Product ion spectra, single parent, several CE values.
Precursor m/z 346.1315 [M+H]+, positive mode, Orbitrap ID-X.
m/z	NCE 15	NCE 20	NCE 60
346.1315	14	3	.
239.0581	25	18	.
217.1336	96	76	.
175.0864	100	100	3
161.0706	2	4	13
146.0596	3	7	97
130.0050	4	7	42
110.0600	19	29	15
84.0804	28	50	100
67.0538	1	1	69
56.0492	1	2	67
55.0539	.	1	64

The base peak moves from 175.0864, C10H11N2O+, at the lowest energy to 84.0804, C5H10N+, at the highest.
fragments: 239.0581 C11H12ClN2O2+, 217.1336 C13H17N2O+, 175.0864 C10H11N2O+, 161.0706 C9H9N2O+, 146.0596 C9H8NO+, 130.0050 C5H5ClNO+, 110.0600 C6H8NO+, 84.0804 C5H10N+
formula: C18H20ClN3O2
smiles: Cc1cccc(NC(=O)N2CCC(Oc3ccc(Cl)cn3)CC2)c1
